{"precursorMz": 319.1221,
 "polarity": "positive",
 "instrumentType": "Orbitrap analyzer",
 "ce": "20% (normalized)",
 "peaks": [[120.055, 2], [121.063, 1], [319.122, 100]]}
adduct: [M+H]+
candidate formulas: C15H18N4O2S (-0.7 ppm), C12H22ClF3N2S (+1.2 ppm), C15H15F5N2 (-2.3 ppm); 28 CHNOPSFCl formulas within 5 ppm
formula: C15H18N4O2S
smiles: Cc1ccc(C)c(S(=O)(=O)N2CC(Nc3ncccn3)C2)c1
